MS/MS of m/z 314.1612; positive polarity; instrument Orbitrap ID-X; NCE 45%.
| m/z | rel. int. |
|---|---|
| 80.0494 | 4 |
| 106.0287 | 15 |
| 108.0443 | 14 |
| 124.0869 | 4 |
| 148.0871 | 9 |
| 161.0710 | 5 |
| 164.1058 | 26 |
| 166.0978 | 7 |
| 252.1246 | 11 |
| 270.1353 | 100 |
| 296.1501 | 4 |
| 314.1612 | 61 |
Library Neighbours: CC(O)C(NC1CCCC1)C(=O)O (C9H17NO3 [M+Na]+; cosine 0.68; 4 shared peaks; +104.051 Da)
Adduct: [M+H]+
Candidate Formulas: C16H19N5O2 (+0.2 ppm), C13H23ClF3N3 (+2.1 ppm), C10H25Cl2N7 (-3.0 ppm), C11H19F4N5O (+4.3 ppm); 12 CHNOPSFCl formulas within 5 ppm
Formula: C16H19N5O2
Precursor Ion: C16H20N5O2+
Fragments: 270.1353 C14H16N5O+; 108.0443 C6H6NO+; 106.0287 C6H4NO+
Smiles: Cc1nc(N2CCOCC2)nc(C)c1NC(=O)c1ccncc1
